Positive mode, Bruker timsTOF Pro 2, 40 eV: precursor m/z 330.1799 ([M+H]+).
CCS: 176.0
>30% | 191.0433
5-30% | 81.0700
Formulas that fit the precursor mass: C16H22F3N3O (+3.4 ppm), C18H23N3O3 (-4.0 ppm), C10H24FN5O6 (+4.7 ppm), C13H29ClFN3OS (+6.8 ppm), C12H29Cl2N5O (-7.0 ppm); 33 CHNOPSFCl formulas within 10 ppm
Molecular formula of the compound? C16H22F3N3O
Neutral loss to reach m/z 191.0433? C9H17N
Candidate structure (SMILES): C(=O)(c1cn(CC(F)(F)F)nc1C)N1CC2(CCC2)C1C(C)C
